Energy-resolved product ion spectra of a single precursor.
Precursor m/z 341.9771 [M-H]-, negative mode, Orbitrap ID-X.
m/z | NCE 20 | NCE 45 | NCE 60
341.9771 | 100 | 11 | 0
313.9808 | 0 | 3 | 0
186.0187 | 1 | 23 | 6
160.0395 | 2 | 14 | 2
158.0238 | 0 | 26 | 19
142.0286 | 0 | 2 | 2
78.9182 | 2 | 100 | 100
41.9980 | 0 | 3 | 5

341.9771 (C16H9BrNO3-) dominates at low energy and 78.9182 (Br-) at high energy.
1. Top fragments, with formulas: 186.0187 C10H4NO3-; 160.0395 C9H6NO2-; 158.0238 C9H4NO2-; 78.9182 Br-
2. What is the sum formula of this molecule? C16H10BrNO3
3. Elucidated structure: O=C(Nc1ccc2oc(=O)ccc2c1)c1cccc(Br)c1
